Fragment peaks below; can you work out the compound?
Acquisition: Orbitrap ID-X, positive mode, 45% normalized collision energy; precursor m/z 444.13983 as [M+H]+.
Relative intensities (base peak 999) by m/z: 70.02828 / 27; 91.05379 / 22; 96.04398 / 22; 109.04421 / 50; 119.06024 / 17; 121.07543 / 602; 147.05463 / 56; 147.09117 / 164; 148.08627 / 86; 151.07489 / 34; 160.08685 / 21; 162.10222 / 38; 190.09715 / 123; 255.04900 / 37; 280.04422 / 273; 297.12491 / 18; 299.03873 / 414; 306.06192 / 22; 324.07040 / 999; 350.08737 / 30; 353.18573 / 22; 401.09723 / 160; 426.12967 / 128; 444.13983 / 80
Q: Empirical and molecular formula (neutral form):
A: C20H16F3N7O2
Q: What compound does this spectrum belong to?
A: 1-[5-(FURAN-2-YL)-7-(TRIFLUOROMETHYL)-[1,2,4]TRIAZOLO[1,5-A]PYRIMIDINE-2-CARBONYL]-4-(PYRIDIN-2-YL)PIPERAZINE
Q: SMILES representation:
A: n12nc(C(=O)N3CCN(c4ccccn4)CC3)nc1nc(-c1ccco1)cc2C(F)(F)F
